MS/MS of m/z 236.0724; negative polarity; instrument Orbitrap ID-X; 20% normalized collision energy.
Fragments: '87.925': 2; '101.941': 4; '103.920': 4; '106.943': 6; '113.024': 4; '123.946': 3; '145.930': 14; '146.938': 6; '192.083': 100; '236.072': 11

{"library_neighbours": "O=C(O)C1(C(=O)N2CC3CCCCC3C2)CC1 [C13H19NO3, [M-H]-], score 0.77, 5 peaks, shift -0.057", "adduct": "[M-H]-", "neutral_mass": "237.0801", "formula": "C12H12FNO3", "fragments": "192.083 C11H11FNO-; 113.024 C5H5O3-"}
